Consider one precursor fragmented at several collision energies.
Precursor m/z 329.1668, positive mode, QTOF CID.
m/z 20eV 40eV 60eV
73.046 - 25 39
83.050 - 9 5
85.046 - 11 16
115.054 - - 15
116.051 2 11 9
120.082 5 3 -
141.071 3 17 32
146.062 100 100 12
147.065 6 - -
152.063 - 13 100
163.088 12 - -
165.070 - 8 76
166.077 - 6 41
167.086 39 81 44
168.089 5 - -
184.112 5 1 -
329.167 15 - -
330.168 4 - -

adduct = [M+H]+
fragments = 167.086 C13H11+, 166.077 C13H10+, 165.070 C13H9+, 163.088 C6H12FN2O2+, 146.062 C6H9FNO2+, 116.051 C5H7FNO+, 85.046 C5H6F+, 73.046 C4H6F+
formula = C19H21FN2O2
smiles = O=C(NC1CC1c1ccc2ccccc2c1)N1CCC(F)(CO)C1
name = 3-fluoro-3-(hydroxymethyl)-N-[(1R,2S)-2-(naphthalen-2-yl)cyclopropyl]pyrrolidine-1-carboxamide
